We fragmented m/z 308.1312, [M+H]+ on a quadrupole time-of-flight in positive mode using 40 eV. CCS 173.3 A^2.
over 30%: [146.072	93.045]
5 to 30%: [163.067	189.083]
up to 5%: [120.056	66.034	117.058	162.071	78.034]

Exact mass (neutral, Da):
307.1233
Which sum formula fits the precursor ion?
C17H15FN5+
Note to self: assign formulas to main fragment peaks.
189.083 C11H10FN2+, 163.067 C9H8FN2+, 146.072 C8H8N3+, 120.056 C6H6N3+
Formula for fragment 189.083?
C11H10FN2+
Formula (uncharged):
C17H14FN5
Rings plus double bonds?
13
Can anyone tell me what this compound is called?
7-fluoro-N-(1-{[1,2,4]triazolo[4,3-a]pyridin-3-yl}ethyl)quinolin-4-amine
Enter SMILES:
CC(Nc1ccnc2cc(F)ccc12)c1nnc2ccccn12
